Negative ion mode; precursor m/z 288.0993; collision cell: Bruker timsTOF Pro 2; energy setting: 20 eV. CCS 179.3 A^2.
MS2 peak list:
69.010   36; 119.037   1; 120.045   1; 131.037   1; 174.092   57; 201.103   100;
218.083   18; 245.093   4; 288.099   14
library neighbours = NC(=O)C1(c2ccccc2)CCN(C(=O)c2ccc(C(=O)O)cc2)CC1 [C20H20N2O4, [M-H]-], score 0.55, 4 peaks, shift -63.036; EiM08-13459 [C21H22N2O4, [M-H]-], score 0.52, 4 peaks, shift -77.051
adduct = [M-H]-
formula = C14H15N3O4
fragments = 218.083 C12H12NO3-; 174.092 C11H12NO-; 69.010 C2HN2O-
smiles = CC(C)C(NC(=O)c1ccc(C(=O)O)cc1)c1ncon1
name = 4-{[2-methyl-1-(1,2,4-oxadiazol-3-yl)propyl]carbamoyl}benzoic acid
